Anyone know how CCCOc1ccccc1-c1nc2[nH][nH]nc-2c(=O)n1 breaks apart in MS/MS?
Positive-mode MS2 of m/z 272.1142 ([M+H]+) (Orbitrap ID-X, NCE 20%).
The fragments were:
-----
peak_mz = 120.045 | intensity = 5
peak_mz = 202.061 | intensity = 34
peak_mz = 230.068 | intensity = 100 | assignment = C10H8N5O2+
peak_mz = 244.108 | intensity = 2
peak_mz = 272.115 | intensity = 63 | assignment = C13H14N5O2+
-----
